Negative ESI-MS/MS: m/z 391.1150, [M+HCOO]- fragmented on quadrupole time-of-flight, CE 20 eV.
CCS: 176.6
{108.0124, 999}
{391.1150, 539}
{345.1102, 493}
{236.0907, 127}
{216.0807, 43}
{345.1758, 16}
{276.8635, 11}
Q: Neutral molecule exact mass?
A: 346.1174
Q: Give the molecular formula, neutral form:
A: C12H21F3N2O4S
Q: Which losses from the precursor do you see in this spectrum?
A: CH2O2 (formic acid from the adduct) to 345.1102
Q: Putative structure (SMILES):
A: CC(C)C(O)C(=O)N1CC(C(F)(F)F)C(S(=O)(=O)N(C)C)C1
Q: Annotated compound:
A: (3S,4S)-1-[(2R)-2-hydroxy-3-methylbutanoyl]-N,N-dimethyl-4-(trifluoromethyl)pyrrolidine-3-sulfonamide
